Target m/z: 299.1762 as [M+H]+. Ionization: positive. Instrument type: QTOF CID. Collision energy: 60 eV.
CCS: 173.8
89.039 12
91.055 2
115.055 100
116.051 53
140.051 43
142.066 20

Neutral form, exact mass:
298.1681
State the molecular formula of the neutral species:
C18H22N2O2
Structure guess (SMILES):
c1(C#N)ccc(C2(C(=O)N3CCCC(C)(O)CC3)CC2)cc1
Any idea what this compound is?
4-[1-(4-hydroxy-4-methylazepane-1-carbonyl)cyclopropyl]benzonitrile
